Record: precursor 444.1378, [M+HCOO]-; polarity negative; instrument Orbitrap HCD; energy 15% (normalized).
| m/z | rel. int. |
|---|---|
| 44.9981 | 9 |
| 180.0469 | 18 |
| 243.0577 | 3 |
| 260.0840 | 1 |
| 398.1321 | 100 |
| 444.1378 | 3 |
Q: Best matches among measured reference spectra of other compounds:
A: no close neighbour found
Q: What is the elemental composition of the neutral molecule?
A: C21H19F2N3O3
Q: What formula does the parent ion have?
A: C22H20F2N3O5-
Q: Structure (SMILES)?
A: O=C(NCc1ccc(Oc2cccnc2)c(F)c1)NCC(O)c1ccc(F)cc1
